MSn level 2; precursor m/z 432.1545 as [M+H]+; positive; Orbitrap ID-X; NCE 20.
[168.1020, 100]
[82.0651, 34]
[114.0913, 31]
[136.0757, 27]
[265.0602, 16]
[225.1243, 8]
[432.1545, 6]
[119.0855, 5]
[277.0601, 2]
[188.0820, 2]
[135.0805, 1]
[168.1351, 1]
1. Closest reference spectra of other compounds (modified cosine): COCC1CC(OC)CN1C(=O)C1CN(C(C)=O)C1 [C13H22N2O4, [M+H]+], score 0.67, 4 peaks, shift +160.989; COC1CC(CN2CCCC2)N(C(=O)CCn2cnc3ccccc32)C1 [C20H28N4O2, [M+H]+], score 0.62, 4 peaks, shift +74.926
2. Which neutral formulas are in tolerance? C19H22ClN7O3 (-0.1 ppm), C27H26ClNS (-0.5 ppm), C15H23FN7O5P (-2.3 ppm), C24H27ClFNOS (-3.2 ppm), C27H23ClFNO (+4.6 ppm); 96 CHNOPSFCl formulas within 5 ppm
3. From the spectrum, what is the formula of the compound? C19H22ClN7O3
4. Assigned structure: C=CC(=O)N1CC(COc2nc(Nc3cnn(C)c3)nc3[nH]cc(Cl)c23)C(OC)C1
